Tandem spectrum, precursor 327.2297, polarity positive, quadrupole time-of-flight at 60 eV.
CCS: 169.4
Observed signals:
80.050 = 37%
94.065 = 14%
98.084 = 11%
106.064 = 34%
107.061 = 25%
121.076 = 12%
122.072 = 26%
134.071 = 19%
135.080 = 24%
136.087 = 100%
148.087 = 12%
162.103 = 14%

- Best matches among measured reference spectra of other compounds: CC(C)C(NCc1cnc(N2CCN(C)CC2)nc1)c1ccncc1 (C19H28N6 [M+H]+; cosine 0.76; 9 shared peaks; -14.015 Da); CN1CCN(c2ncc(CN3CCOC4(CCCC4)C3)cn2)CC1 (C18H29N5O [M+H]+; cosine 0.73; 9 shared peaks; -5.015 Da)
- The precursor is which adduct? [M+H]+
- Exact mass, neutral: 326.2219
- Formula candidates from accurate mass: C18H26N6 (+1.6 ppm), C17H30F4O (-2.6 ppm), C12H28F2N6O2 (-5.4 ppm), C11H31N6O3P (+8.9 ppm); 18 CHNOPSFCl formulas within 10 ppm
- Best-fit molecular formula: C18H26N6
- Major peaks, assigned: 162.103 C9H12N3+, 136.087 C7H10N3+, 135.080 C7H9N3+, 134.071 C7H8N3+, 122.072 C6H8N3+, 107.061 C6H7N2+, 106.064 C7H8N+, 80.050 C5H6N+
- Compute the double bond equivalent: 9
- Translate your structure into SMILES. CC(c1ccncc1)N(C)Cc1cnc(N2CCN(C)CC2)nc1
